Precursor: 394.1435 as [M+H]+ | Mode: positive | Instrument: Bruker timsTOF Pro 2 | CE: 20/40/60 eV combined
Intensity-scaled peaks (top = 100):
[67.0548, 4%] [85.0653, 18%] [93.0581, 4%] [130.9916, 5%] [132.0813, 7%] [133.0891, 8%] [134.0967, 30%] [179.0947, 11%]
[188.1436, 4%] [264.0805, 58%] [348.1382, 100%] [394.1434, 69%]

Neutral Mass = 393.1358
Formula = C18H23N3O5S
Smiles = CC(C)(C(=O)O)c1ccc(NS(=O)(=O)c2cnn(C3CCOCC3)c2)cc1
